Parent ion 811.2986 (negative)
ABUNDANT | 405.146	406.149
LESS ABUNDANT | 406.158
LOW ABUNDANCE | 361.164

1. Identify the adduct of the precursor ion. [2M-H]-
2. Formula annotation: C23H22N2O5
3. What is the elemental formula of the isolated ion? C46H43N4O10-
4. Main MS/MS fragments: 405.146 C23H21N2O5-
5. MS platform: Bruker timsTOF Pro 2
6. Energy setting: 20 eV
7. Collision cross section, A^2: 272.4
